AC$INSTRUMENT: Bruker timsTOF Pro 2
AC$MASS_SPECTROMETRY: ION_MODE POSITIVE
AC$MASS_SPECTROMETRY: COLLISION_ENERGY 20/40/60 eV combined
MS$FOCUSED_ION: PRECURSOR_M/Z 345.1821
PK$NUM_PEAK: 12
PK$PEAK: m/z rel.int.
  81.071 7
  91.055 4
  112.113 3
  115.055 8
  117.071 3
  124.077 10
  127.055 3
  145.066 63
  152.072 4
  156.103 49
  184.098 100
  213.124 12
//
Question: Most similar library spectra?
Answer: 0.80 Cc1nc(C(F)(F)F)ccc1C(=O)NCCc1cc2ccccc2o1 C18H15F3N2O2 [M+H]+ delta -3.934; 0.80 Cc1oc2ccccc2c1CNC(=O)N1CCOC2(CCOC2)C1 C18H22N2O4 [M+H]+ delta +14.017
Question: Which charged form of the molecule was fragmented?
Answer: [M+H]+
Question: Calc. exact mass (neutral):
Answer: 344.1736
Question: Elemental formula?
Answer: C19H24N2O4
Question: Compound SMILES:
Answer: COC(=O)C1CCN(C(=O)NCc2oc3ccccc3c2C)CC1C
